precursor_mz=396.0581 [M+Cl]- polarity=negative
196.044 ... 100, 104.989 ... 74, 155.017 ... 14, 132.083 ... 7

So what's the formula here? C17H16FN3O3S. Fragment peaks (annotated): 196.044 C9H10NO2S-, 155.017 C7H7O2S-, 104.989 C2H3NO2S-. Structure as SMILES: c1(-c2noc(C(C)NS(=O)(=O)Cc3ccccc3)n2)ccc(F)cc1. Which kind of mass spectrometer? Bruker timsTOF Pro 2. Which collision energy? 40 eV. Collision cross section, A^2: 191.5.
